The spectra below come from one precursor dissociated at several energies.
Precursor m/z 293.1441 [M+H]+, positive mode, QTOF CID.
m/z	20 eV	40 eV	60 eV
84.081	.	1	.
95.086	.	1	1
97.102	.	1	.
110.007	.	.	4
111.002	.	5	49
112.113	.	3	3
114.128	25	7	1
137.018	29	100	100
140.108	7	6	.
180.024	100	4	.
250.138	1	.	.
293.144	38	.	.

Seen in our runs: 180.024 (C7H6N3OS+) tops the low-energy scan, 137.018 (C6H5N2S+) tops the high-energy scan.
{"fragments": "180.024 C7H6N3OS+; 137.018 C6H5N2S+; 114.128 C7H16N+", "formula": "C14H20N4OS", "name": "N-({imidazo[2,1-b][1,3]thiazol-6-yl}methyl)azocane-1-carboxamide", "smiles": "O=C(NCc1cn2ccsc2n1)N1CCCCCCC1"}
